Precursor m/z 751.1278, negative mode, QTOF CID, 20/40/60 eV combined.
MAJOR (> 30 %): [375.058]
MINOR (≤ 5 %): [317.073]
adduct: [2M-H]-
formula: C16H16N4O3S2
